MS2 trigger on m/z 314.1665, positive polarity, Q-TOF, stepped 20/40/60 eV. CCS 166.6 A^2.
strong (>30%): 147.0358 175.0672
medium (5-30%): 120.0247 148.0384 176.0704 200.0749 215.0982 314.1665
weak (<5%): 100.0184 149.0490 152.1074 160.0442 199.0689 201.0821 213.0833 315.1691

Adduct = [M+H]+
Formula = C18H20FN3O
Smiles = N#Cc1cc(F)ccc1N1CCC2C(CCC(=O)N2C2CC2)C1
